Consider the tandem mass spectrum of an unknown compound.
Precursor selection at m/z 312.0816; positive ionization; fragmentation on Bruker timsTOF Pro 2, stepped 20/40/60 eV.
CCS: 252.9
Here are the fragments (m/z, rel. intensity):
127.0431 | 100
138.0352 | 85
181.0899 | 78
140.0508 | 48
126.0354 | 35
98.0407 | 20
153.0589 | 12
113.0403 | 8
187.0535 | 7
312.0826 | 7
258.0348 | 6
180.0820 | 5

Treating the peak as [M+H]+ leaves a neutral of 312.0816 - 1.0073 = 311.0743 Da.
Against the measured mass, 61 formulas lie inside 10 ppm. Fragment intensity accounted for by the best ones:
C11H8F3N7O +0.3 ppm, 100%
C13H11F6NO -0.5 ppm, 100%
C21H10FNO -1.0 ppm, 100%
C13H14FN3O3S +1.1 ppm, 100%
C16H10F5N +3.2 ppm, 100%
Equally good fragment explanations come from C13H14FN3O3S and C16H10F5N. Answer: C13H14FN3O3S, with +1.1 ppm error and RDBE 8.
Peak-by-peak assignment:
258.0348 C9H9FN3O3S+, loss of C4H6
181.0899 C10H12FNO+, loss of C3H3N2O2S
140.0508 C7H7FNO+, loss of C6H8N2O2S
138.0352 C7H5FNO+, loss of C6H10N2O2S
126.0354 C6H5FNO+, loss of C7H10N2O2S
113.0403 C6H6FO+, loss of C7H9N3O2S
98.0407 C5H5FN+, loss of C8H10N2O3S
Putative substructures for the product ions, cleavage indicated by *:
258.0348 *Oc1ccc(F)cc1NS(=O)(=O)c1cn[nH]c1
181.0899 *Nc1cc(F)ccc1OCC1CC1
140.0508 *COc1ccc(F)cc1N*
138.0352 *COc1ccc(F)cc1N*
Match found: C13H14FN3O3S / n1cc(S(=O)(=O)Nc2cc(F)ccc2OCC2CC2)c[nH]1
